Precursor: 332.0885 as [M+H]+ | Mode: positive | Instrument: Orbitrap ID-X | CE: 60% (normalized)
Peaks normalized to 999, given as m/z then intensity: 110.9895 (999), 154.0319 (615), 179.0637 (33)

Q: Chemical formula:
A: C16H17N3OS2
Q: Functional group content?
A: amide, thiophene, pyrazole
Q: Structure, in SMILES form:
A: Cc1nn(CCNC(=O)c2cccs2)c(C)c1-c1ccsc1
